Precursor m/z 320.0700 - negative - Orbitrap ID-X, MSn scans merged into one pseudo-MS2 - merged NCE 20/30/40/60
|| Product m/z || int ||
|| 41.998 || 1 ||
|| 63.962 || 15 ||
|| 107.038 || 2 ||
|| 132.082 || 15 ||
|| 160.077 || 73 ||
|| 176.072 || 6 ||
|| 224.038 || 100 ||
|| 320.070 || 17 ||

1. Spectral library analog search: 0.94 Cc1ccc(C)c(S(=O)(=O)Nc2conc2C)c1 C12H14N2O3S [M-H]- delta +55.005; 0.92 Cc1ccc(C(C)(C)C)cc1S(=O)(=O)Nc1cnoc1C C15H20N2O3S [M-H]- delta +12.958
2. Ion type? [M-H]-
3. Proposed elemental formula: C14H15N3O4S
4. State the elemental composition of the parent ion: C14H14N3O4S-
5. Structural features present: lactam, sulfonamide, benzene ring
6. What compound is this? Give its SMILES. Cc1cc(NS(=O)(=O)c2ccc(N3CCCC3=O)cc2)no1
7. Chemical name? N-(5-methyl-1,2-oxazol-3-yl)-4-(2-oxopyrrolidin-1-yl)benzenesulfonamide
